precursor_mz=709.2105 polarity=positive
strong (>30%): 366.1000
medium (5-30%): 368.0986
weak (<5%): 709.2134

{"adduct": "[2M+Na]+", "formula": "C16H17N5O2S", "instrument": "Bruker timsTOF Pro 2", "collision_energy": "20 eV", "ccs": "240.6"}
